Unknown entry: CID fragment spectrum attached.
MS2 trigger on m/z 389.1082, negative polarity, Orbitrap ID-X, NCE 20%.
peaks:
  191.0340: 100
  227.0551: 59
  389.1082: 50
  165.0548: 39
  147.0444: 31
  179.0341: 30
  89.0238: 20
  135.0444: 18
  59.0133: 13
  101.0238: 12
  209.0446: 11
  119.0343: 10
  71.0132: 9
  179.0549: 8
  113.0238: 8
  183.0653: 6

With [M-H]- as the ion type, we get M = 389.1082 + 1.0073 = 390.1155.
Mass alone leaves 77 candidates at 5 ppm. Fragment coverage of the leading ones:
C15H17F3N4O5 +1.0 ppm, 98%
C13H14N10O5 +1.6 ppm, 100%
C17H23FO7S +1.6 ppm, 100%
C16H22O11 -1.9 ppm, 100%
Result: C16H22O11 (-1.9 ppm, RDBE 6). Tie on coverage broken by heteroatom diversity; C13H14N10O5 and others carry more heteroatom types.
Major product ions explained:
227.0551 C10H11O6-, loss of an anhydrohexose (C6H10O5)
191.0340 C10H7O4-, loss of C6H14O7
179.0341 C9H7O4-, loss of C7H14O7
165.0548 C9H9O3-, loss of C7H12O8
147.0444 C9H7O2-, loss of C7H14O9
135.0444 C8H7O2-, loss of C8H14O9
89.0238 C3H5O3-, loss of C13H16O8
Explained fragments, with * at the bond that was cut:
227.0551 *OC1OC=C(C(=O)O)C2C=CC(O)(CO)C12
179.0341 *C1OC=C(C(=O)O)C2C=CC(*)(O)C12
165.0548 *C1=COC(*)C2C1C=CC2(O)CO
What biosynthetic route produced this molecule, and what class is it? Terpenoids > Monoterpenoids
Organisms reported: Pyrola elliptica, Galium mollugo, Pyrola japonica and 17 more
Identity: Monotropein, C16H22O11, structure O=C(O)C1=COC(OC2OC(CO)C(O)C(O)C2O)C2C1C=CC2(O)CO.
